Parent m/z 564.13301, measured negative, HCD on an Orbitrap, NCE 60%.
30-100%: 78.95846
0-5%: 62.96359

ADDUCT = [M+HCOO]-
FORMULA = C23H32Cl2NO6P
FRAGMENTS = 78.95846 O3P-
DIAGNOSTIC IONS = 78.95846 = metaphosphate
SMILES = CC12CCC3c4ccc(OC(=O)N(CCCl)CCCl)cc4CCC3C1CCC2OP(=O)(O)O
NAME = Estramustine phosphate
